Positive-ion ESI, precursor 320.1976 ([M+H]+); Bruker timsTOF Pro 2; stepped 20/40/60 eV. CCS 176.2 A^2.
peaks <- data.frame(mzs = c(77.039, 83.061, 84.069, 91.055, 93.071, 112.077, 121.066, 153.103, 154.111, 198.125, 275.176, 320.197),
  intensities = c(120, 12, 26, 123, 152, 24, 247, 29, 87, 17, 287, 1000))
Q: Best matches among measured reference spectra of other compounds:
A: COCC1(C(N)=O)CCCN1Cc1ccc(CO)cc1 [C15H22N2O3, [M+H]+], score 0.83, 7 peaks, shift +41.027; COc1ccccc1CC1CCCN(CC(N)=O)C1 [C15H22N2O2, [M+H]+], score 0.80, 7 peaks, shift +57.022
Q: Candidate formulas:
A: C17H25N3O3 (+2.3 ppm), C12H26ClN7O (+5.0 ppm), C17H25F4N (-6.2 ppm), C12H25F4N3O2 (+6.4 ppm), C17H28ClF2N (+7.8 ppm); 17 CHNOPSFCl formulas within 10 ppm
Q: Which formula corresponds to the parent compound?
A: C17H25N3O3
Q: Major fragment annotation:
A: 275.176 C16H23N2O2+; 121.066 C8H9O+; 93.071 C7H9+
Q: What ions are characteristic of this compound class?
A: 91.055 = benzyl/tropylium, 77.039 = phenyl
Q: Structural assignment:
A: c1cc(CO)ccc1CN1CCN(C2(C(N)=O)CCOC2)CC1
